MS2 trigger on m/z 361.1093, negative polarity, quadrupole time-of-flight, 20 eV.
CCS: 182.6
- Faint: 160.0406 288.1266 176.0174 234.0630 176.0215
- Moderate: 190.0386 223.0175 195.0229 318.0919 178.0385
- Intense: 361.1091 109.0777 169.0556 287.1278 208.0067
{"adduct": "[M-H]-", "formula": "C15H18N6O3S", "groups": "amide, nitro, thioether, benzene ring", "smiles": "Cc1ccc(NC(=O)CSc2nnnn2C2CCCC2)cc1[N+](=O)[O-]", "name": "2-[(1-cyclopentyl-1H-1,2,3,4-tetrazol-5-yl)sulfanyl]-N-(4-methyl-3-nitrophenyl)acetamide"}
